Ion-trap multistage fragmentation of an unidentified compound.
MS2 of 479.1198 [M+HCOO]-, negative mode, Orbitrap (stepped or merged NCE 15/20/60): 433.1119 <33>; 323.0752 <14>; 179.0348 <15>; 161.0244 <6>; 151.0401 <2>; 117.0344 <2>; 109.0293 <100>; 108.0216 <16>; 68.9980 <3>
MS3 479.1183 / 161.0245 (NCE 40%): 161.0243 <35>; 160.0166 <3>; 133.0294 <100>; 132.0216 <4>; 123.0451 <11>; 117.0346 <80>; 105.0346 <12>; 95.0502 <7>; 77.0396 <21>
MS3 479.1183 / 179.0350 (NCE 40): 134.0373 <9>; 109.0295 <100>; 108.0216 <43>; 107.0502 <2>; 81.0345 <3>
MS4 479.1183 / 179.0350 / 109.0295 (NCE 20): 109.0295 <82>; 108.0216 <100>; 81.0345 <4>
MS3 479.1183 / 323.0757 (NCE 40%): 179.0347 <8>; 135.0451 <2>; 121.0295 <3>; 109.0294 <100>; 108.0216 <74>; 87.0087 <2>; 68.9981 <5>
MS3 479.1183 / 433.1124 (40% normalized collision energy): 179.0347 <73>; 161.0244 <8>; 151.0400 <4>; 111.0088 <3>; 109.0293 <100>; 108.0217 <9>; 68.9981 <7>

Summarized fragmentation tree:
C22H23O12-, minus C13H18O9 gives C9H5O3-
C22H23O12-, minus C13H16O8 gives C9H7O4-, minus C3H2O2 gives C6H5O2-
C22H23O12-, minus C7H8O4 gives C15H15O8-
C22H23O12-, minus CH2O2 gives C21H21O10-
FORMULA	C21H22O10
CLASS	Saccharolipids
SMILES	O=C1C=CC(O)(C=CC(=O)OCC2OC(Oc3ccc(O)cc3)C(O)C(O)C2O)C=C1
NAME	Robustaside D
